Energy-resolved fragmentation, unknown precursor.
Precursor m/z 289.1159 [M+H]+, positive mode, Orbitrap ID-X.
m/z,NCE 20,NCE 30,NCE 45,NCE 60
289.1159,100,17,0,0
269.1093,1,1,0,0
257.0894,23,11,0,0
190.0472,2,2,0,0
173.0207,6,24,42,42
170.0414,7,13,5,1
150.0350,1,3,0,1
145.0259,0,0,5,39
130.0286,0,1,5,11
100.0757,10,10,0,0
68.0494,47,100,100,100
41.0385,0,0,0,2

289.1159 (C13H16F3N2O2+) is most intense at low collision energy but is overtaken by 68.0494 (C4H6N+) at high collision energy.
Question: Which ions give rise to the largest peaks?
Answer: 257.0894 C12H12F3N2O+, 173.0207 C8H4F3O+, 170.0414 C8H6F2NO+, 145.0259 C7H4F3+, 130.0286 C8H4NO+, 100.0757 C5H10NO+, 68.0494 C4H6N+
Question: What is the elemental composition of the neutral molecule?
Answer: C13H15F3N2O2
Question: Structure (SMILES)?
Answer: COC1CNCC1NC(=O)c1ccccc1C(F)(F)F
